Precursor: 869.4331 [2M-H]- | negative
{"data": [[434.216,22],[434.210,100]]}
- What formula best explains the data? C22H33N3O4S
- MS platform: Bruker timsTOF Pro 2
- Which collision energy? 20 eV
- Collision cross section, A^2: 293.5
